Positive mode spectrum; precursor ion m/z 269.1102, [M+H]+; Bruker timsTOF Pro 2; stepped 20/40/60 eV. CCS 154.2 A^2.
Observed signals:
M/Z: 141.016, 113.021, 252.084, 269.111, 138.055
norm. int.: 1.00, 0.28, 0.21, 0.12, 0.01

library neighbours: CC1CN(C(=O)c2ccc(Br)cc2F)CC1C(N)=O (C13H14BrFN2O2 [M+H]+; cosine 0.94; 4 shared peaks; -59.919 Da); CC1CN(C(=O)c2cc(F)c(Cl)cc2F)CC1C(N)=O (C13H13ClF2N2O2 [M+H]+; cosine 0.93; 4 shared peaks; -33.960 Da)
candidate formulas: C15H18ClFO (-0.4 ppm), C13H14F2N2O2 (+2.2 ppm), C9H21N2O3PS (+7.0 ppm); 20 CHNOPSFCl formulas within 10 ppm
formula: C13H14F2N2O2
smiles: CC1CN(C(=O)c2ccc(F)cc2F)CC1C(N)=O
